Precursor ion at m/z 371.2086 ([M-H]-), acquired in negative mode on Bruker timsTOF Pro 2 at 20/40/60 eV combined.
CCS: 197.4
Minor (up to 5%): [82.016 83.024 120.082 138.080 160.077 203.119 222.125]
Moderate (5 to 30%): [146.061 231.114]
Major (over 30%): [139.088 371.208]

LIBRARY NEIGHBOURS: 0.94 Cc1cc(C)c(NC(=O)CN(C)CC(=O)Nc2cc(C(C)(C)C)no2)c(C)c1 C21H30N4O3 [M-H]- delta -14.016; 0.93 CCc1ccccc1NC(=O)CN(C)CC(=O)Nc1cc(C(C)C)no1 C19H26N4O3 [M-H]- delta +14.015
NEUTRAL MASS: 372.2161
CANDIDATE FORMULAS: C20H28N4O3 (-0.7 ppm), C13H34ClN6O2P (-2.9 ppm), C14H30F2N4O5 (-6.9 ppm), C12H29FN6O6 (+7.0 ppm); 50 CHNOPSFCl formulas within 10 ppm
FORMULA: C20H28N4O3
PRECURSOR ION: C20H27N4O3-
FRAGMENTS: 231.114 C13H15N2O2-, 146.061 C9H8NO-, 139.088 C7H11N2O-
SMILES: c1(CC)ccccc1NC(=O)CN(C)CC(=O)Nc1cc(C(C)(C)C)no1
